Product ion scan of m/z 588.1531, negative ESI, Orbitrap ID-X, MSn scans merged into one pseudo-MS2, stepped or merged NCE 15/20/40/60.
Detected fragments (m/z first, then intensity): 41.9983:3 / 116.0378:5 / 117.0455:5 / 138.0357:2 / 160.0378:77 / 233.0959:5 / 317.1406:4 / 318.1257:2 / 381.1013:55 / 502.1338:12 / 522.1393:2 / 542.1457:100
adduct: [M+HCOO]-
formula: C26H24F3N5O3S
smiles: NS(=O)(=O)c1ccc(-n2nc(CCCNC(=O)Nc3ccc(C(F)(F)F)cc3)cc2-c2ccccc2)cc1
name: PTUPB
